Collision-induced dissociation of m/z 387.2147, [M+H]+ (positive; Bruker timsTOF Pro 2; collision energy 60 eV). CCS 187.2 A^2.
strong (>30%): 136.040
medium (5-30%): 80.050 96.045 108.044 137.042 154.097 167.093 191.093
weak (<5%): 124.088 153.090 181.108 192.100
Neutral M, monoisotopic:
386.2066
Calculated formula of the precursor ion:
C19H27N6O3+
Which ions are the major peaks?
191.093 C9H11N4O+; 167.093 C7H11N4O+; 154.097 C7H12N3O+; 136.040 C7H6NO2+; 124.088 C6H10N3+; 108.044 C6H6NO+; 96.045 C5H6NO+; 80.050 C5H6N+
Which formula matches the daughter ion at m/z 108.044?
C6H6NO+
Neutral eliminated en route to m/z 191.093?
C10H16N2O2
Elemental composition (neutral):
C19H26N6O3
Index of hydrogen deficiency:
10
Substructures:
amide; phenol; tertiary amine; aniline nitrogen; pyridine; pyrrolidine; pyrimidine
Annotation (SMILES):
Cc1ccnc(O)c1C(=O)N1CCC(N(C)Cc2cc(=O)[nH]c(N(C)C)n2)C1
